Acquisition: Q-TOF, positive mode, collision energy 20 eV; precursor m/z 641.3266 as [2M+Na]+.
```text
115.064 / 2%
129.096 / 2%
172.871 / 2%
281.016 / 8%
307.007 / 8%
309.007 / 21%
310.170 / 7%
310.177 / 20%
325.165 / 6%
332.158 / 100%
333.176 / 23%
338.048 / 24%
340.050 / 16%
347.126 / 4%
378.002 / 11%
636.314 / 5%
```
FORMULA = C15H23N3O4
